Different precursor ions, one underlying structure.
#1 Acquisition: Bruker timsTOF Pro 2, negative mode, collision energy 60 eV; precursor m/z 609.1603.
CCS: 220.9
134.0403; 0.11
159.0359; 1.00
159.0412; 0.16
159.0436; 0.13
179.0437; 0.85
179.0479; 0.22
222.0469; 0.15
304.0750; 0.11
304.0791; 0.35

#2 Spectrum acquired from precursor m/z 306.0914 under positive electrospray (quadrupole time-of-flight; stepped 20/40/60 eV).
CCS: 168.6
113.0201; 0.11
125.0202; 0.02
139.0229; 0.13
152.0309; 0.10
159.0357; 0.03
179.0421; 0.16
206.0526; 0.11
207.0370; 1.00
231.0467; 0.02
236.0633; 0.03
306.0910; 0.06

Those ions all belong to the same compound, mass 305.0838 from 609.1603 as [2M-H]-; 305.0841 from 306.0914 as [M+H]+.
Q: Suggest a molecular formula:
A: C12H9F2N7O
Q: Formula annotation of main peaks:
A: from the [M+H]+ precursor, 236.0633 C11H8F2N3O+; 207.0370 C10H5F2N2O+; 206.0526 C10H6F2N3+; 179.0421 C9H5F2N2+; 113.0201 C6H3F2+
Q: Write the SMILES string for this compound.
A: O=C(NCc1nnn[nH]1)c1ccn(-c2c(F)cccc2F)n1
